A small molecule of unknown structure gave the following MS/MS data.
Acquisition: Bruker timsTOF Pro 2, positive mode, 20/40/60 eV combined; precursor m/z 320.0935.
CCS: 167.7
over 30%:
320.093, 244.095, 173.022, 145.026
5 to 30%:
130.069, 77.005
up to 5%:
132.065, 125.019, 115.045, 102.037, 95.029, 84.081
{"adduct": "[M+H]+", "formula": "C14H16F3NO2S", "smiles": "CC1(C)CN(C(=O)c2cccc(C(F)(F)F)c2)CCS1=O"}
